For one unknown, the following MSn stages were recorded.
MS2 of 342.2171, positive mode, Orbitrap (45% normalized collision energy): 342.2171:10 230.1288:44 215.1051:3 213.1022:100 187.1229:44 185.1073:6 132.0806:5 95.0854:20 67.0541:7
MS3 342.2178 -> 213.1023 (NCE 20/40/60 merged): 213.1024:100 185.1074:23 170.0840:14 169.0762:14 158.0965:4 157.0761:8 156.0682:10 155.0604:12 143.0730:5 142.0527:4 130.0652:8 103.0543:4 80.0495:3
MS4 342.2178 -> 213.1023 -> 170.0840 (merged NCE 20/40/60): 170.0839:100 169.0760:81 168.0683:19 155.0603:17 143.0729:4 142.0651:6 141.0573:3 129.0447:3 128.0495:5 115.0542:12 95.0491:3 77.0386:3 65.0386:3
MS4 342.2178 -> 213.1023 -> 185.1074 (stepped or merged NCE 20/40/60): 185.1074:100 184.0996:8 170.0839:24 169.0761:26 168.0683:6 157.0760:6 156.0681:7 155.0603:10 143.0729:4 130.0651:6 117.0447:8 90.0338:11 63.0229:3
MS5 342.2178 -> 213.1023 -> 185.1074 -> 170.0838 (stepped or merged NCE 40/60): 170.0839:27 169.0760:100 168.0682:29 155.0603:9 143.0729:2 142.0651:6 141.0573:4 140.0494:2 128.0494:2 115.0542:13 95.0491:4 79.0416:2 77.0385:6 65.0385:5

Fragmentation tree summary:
C20H28N3O2+ -(C7H15NO)-> C13H13N2O+ -(C2H3O)-> C11H10N2+
C20H28N3O2+ -(C7H15NO)-> C13H13N2O+ -(CO)-> C12H13N2+ -(CH3)-> C11H10N2+
adduct: [M+H]+
formula: C20H27N3O2
smiles: CCc1nc2ccc(C(=O)NC3CCC(CO)CC3)cc2nc1CC
